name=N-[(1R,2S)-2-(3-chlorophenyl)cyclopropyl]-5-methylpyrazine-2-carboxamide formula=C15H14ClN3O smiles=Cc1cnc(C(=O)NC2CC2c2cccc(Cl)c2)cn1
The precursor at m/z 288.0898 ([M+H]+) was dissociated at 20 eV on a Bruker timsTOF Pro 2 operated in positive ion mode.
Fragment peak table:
strong (>30%): 93.0453 121.0401 151.0317 270.0805
medium (5-30%): 115.0548 116.0625 125.0161 139.0313 150.0671 288.0910
weak (<5%): 138.0671 234.1028 243.0687
